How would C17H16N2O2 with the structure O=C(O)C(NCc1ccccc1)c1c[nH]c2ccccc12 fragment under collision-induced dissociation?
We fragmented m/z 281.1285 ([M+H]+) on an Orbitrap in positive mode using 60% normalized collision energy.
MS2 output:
m=146.060 i=100 C9H8NO+
m=132.044 i=89
m=91.054 i=48 C7H7+
m=128.049 i=42 C9H6N+
m=118.065 i=35 C8H8N+
m=174.055 i=9 C10H8NO2+
m=104.049 i=7 C7H6N+
m=117.057 i=2 C8H7N+
